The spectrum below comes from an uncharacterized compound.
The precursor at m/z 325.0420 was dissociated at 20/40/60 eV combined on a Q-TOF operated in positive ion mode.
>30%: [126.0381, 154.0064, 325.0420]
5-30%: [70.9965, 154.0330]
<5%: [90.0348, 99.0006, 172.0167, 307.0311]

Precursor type [M+H]+; M(neutral) = 325.0420 - 1.0073 = 324.0347 Da.
114 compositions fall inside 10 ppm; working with C14H13ClN2O3S (+3.6 ppm; RDBE 9).
Peak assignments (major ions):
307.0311 C14H12ClN2O2S+, loss of water (H2O)
154.0330 C7H8NOS+, loss of C7H6ClNO2
154.0064 C7H5ClNO+, loss of C7H9NO2S
126.0381 C6H8NS+, loss of C8H6ClNO3
Pretty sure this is 2-chloro-4-[2-(2-ethyl-1,3-thiazol-4-yl)acetamido]benzoic acid, C14H13ClN2O3S, SMILES CCc1nc(CC(=O)Nc2ccc(C(=O)O)c(Cl)c2)cs1.
